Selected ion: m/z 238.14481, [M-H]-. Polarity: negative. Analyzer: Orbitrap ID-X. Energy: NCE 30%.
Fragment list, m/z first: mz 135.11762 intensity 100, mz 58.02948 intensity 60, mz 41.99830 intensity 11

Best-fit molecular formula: C13H21NO3
Motif-indicating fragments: 41.99830 = cyanate
Chemotaxonomic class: Organic acids and derivatives > Carboxylic acids and derivatives > Amino acids, peptides, and analogues
Structure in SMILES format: O=C(C)NC(CC=CC=CCCC)CC(=O)O
Which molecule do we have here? (5E,7E)-3-acetamidoundeca-5,7-dienoic acid
